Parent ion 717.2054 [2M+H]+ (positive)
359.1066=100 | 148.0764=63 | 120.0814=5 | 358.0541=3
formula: C18H18N2O4S
fragments: 148.0764 C9H10NO+; 120.0814 C8H10N+
smiles: Cc1ccc2c(c1)OCCN2S(=O)(=O)c1ccc2c(c1)C(=O)NCC2
name: 7-[(7-methyl-3,4-dihydro-2H-1,4-benzoxazin-4-yl)sulfonyl]-1,2,3,4-tetrahydroisoquinolin-1-one
instrument: Bruker timsTOF Pro 2
collision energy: stepped 20/40/60 eV
ccs: 251.3
